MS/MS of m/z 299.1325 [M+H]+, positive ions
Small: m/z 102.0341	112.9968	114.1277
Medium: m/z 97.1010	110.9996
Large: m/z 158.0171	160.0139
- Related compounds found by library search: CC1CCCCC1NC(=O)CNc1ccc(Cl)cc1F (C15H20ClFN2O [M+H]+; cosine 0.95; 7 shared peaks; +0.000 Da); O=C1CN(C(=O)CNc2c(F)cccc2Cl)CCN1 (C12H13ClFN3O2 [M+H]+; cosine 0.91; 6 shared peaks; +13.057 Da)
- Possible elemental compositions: C12H23FO5S (+0.7 ppm), C15H20ClFN2O (+1.4 ppm), C16H23FS2 (+9.1 ppm); 32 CHNOPSFCl formulas within 10 ppm
- Chemical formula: C15H20ClFN2O
- Annotate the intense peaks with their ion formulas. 158.0171 C7H6ClFN+, 110.9996 C6H4Cl+, 97.1010 C7H13+
- what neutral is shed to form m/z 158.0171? C8H15NO
- In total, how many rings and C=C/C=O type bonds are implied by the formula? 6
- Elucidated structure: CC1CCC(NC(=O)CNc2ccc(Cl)cc2F)CC1
- Instrument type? Bruker timsTOF Pro 2
- Collision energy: 40 eV
- CCS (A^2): 175.4
